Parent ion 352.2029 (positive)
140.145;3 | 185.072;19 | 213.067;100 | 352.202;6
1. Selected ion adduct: [M+H]+
2. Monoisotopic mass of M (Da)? 351.1947
3. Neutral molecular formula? C21H25N3O2
4. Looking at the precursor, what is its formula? C21H26N3O2+
5. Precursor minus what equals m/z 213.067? C9H17N
6. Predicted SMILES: O=C(Cn1nc(-c2ccccc2)ccc1=O)NCCC1CC2CCC1C2
7. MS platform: Bruker timsTOF Pro 2
8. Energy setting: 20 eV
9. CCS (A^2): 192.8
